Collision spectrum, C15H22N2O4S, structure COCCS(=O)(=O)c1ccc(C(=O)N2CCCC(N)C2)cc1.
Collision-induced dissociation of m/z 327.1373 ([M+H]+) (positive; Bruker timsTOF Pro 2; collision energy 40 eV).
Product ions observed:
77.0395 | 8 C6H5+ / 93.0340 | 3 C6H5O+ / 105.0343 | 74 C7H5O+
121.0293 | 36 / 132.0446 | 3 C8H6NO+ / 135.0449 | 9
158.0977 | 3 C11H12N+ / 186.0922 | 8 C12H12NO+ / 187.1002 | 7 C12H13NO+
195.0116 | 3 C9H7O3S+ / 227.0381 | 100 C10H11O4S+ / 310.1104 | 6 C15H20NO4S+
Ion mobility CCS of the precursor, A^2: 184.9
